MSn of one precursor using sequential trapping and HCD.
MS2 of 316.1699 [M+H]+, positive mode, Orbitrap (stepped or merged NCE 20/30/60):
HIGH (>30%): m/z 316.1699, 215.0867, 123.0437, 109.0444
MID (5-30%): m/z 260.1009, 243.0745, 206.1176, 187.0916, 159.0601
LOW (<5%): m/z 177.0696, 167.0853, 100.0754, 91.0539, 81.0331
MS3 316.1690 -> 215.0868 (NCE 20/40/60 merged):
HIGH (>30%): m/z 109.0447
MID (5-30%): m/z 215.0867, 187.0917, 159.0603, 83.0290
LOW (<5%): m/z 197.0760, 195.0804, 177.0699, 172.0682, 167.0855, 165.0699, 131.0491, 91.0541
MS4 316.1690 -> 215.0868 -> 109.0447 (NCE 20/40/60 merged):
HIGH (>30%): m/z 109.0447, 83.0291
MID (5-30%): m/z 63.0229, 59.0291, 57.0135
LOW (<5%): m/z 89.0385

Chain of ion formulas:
C19H23FNO2+ -(C5H11NO)-> C14H12FO+ -(C7H6O)-> C7H6F+
So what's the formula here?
C19H22FNO2
Connectivity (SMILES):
Fc1ccccc1COc1cccc(CNCC2CCCO2)c1
